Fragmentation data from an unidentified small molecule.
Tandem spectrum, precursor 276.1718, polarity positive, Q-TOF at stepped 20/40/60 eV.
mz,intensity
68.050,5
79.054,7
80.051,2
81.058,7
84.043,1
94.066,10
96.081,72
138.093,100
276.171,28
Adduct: [M+H]+. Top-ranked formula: C15H21N3O2. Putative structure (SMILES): CC(C)c1cc(=O)n(Cc2ncc(C(C)(C)C)o2)cn1.
